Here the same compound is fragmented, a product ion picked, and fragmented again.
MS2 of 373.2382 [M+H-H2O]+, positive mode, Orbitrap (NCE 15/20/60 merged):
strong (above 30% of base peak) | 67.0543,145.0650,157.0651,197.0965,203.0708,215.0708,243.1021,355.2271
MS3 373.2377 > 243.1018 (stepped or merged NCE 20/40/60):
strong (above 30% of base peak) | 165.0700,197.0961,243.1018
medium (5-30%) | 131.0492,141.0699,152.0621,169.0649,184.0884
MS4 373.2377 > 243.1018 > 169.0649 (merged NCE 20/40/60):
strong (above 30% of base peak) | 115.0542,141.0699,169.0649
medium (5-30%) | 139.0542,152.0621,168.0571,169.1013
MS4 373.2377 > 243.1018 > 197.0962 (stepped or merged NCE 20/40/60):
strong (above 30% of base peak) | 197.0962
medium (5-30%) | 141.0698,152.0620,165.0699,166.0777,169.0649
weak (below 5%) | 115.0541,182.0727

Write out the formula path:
C23H33O4+ -(C8H18O)-> C15H15O3+ -(C3H6O2)-> C12H9O+
C23H33O4+ -(C8H18O)-> C15H15O3+ -(CH2O2)-> C14H13O+
What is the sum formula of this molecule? C23H34O5
What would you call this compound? Treprostinil
Structure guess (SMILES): CCCCCC(O)CCC1C(O)CC2Cc3c(cccc3OCC(=O)O)CC21
